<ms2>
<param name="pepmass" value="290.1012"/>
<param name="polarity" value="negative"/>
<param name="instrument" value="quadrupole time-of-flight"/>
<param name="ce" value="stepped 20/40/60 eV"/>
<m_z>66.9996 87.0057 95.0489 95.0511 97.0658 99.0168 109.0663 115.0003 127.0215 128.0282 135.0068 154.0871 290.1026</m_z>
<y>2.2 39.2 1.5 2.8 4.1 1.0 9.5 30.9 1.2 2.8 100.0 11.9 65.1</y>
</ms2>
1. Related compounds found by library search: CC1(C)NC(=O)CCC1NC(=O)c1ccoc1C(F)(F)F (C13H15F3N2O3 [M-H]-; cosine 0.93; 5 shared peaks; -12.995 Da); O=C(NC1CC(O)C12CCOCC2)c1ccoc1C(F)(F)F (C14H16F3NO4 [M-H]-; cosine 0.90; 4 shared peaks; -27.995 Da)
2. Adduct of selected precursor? [M-H]-
3. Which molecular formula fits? C13H16F3NO3
4. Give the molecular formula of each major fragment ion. 135.0068 C5H2F3O-, 115.0003 C5HF2O-, 87.0057 C4HF2-
5. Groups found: amide; alcohol; furan; trifluoromethyl
6. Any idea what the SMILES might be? O=C(NCC1CCCCC1O)c1ccoc1C(F)(F)F
